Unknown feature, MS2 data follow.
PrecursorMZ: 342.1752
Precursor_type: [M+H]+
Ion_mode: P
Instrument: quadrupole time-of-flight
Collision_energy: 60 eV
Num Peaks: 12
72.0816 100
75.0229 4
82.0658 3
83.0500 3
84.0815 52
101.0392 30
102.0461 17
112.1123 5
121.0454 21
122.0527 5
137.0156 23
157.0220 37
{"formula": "C17H25ClFN3O", "name": "N-[2-(2-chloro-6-fluorophenyl)ethyl]-3-{[ethyl(methyl)amino]methyl}pyrrolidine-1-carboxamide", "smiles": "c1(Cl)cccc(F)c1CCNC(=O)N1CCC(CN(C)CC)C1"}
